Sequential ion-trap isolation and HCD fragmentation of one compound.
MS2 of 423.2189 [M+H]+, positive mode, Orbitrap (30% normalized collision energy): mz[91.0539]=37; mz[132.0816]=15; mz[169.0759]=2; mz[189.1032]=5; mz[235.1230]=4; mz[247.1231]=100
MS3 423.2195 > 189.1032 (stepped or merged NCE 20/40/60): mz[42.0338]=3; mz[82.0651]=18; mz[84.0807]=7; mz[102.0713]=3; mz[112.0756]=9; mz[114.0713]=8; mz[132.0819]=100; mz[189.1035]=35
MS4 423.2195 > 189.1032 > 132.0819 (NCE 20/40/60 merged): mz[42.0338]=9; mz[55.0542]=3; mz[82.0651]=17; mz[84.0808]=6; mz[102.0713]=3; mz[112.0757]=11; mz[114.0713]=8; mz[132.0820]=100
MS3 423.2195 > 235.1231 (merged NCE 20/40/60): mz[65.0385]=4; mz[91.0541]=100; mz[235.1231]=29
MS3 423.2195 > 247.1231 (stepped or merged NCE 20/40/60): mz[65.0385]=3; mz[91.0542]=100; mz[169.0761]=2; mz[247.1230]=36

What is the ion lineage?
C24H28FN4O2+ -(C16H14N2)-> C8H14FN2O2+ -(C2H3NO)-> C6H11FNO+
C24H28FN4O2+ -(C8H13FN2O2)-> C16H15N2+
C24H28FN4O2+ -(C7H13FN2O2)-> C17H15N2+
Formula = C24H27FN4O2
Smiles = O=C(CN1CCC(F)(CO)C1)NCc1cn(Cc2ccccc2)nc1-c1ccccc1
